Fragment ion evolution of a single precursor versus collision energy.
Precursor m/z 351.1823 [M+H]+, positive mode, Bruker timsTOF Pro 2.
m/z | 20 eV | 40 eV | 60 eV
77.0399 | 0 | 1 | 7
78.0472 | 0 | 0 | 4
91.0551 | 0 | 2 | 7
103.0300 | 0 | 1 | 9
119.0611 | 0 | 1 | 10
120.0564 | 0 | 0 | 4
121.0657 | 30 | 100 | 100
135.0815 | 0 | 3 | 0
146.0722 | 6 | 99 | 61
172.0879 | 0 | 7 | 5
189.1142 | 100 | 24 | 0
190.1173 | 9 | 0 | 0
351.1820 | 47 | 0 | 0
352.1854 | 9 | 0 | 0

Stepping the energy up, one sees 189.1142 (C10H13N4+) lose its lead to 121.0657 (C8H9O+).
{"fragments": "189.1142 C10H13N4+, 146.0722 C8H8N3+, 121.0657 C8H9O+", "formula": "C20H22N4O2", "smiles": "COc1ccc(CCC(=O)N2CCN(c3cc(C#N)ccn3)CC2)cc1"}
